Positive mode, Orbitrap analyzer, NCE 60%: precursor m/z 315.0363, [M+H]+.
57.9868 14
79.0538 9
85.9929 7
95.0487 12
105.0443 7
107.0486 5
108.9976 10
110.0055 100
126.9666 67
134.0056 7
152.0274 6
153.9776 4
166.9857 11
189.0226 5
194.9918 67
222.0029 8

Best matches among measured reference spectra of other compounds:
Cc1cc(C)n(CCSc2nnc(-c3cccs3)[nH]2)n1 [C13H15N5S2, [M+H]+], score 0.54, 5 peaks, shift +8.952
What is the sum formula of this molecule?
C14H10N4OS2
Neutral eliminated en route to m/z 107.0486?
C7H4N4S2
Suggested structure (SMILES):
c1(-c2cccs2)nnc2sc(COc3ccccc3)nn12
